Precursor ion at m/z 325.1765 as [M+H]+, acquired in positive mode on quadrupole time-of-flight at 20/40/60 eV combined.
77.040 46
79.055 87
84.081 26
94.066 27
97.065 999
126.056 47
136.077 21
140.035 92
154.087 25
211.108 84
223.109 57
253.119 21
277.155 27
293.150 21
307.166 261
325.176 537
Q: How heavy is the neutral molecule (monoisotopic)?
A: 324.1685
Q: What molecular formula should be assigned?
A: C16H24N2O5
Q: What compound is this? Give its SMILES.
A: COCc1cc(C(=O)N2CC(C)(C)OC3(CCCOC3)C2)no1
Q: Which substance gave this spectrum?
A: 4-[5-(methoxymethyl)-1,2-oxazole-3-carbonyl]-2,2-dimethyl-1,8-dioxa-4-azaspiro[5.5]undecane
